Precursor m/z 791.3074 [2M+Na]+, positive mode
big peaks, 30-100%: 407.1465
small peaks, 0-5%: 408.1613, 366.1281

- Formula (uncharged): C18H20F4N4O
- MS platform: Bruker timsTOF Pro 2
- CE: 40 eV
- Collision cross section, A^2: 279.6
